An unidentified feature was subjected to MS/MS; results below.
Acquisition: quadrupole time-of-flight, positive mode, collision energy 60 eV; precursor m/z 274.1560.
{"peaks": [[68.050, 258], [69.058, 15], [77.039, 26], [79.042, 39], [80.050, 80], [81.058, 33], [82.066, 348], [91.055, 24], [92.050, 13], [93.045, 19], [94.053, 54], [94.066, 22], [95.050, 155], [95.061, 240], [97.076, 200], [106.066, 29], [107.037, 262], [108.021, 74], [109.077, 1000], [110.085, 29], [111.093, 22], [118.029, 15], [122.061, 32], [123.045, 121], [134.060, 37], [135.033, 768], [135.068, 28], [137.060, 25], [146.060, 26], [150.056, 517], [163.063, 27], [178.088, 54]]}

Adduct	[M+H]+
Neutral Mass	273.1477
Formula	C15H19N3O2
Rdbe	8
Smiles	c1c(OC)ccc2c1N(Cc1cn(C)nc1C)CCO2
